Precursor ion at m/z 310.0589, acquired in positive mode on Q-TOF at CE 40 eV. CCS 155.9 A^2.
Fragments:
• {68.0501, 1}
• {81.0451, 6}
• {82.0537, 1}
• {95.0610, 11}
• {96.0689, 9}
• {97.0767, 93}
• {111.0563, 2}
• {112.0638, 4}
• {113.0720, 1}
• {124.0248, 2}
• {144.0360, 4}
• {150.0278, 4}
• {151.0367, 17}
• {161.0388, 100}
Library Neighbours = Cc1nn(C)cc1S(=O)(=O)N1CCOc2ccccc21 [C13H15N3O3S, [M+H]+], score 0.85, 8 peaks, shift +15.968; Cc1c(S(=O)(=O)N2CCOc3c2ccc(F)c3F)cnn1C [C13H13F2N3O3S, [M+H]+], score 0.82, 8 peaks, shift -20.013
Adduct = [M+H]+
Neutral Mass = 309.0507
Candidate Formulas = C8H17F2NO5S2 (0.0 ppm), C9H16ClF3NO3P (+2.5 ppm), C9H10F3N5O2S (+2.9 ppm), C9H13FN3O6P (-3.2 ppm), C11H11N5O4S (-5.0 ppm); 64 CHNOPSFCl formulas within 10 ppm
Formula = C9H10F3N5O2S
Smiles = Cc1cnn(C)c1S(=O)(=O)Nc1c[nH]nc1C(F)(F)F
